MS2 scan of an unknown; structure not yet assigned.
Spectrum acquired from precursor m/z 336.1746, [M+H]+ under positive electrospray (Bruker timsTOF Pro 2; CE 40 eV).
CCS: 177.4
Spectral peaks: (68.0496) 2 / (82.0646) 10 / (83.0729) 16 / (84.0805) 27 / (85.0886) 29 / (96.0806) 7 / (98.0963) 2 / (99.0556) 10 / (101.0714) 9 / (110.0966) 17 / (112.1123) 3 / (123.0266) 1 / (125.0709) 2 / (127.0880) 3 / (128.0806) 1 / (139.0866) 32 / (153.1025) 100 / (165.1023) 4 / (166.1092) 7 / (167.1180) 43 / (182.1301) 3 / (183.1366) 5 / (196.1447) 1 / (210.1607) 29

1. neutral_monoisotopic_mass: 335.1667
2. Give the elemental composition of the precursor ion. C17H26N3O2S+
3. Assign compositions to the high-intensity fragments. 210.1607 C11H20N3O+; 167.1180 C9H15N2O+; 153.1025 C8H13N2O+; 139.0866 C7H11N2O+; 110.0966 C7H12N+; 85.0886 C5H11N+; 84.0805 C5H10N+; 83.0729 C5H9N+
4. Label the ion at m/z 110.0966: C7H12N+
5. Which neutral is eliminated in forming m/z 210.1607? C6H6OS
6. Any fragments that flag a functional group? 84.0805 = tetrahydropyridinium (piperidine type)
7. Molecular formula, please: C17H25N3O2S
8. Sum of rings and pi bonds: 7
9. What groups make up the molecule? tertiary amine; urea; benzene ring; piperidine
10. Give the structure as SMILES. CN1CCN(C2CCN(CCS(=O)c3ccccc3)CC2)C1=O
